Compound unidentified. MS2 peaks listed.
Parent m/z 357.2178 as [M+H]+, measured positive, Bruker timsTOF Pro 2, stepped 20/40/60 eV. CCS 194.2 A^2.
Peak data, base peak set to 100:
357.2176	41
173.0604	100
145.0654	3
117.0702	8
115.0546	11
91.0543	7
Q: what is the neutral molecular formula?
C21H28N2O3
Proposed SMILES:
Cc1cc2occ(C(=O)N3CCN(C4CCOCC4)CC3C)c2cc1C
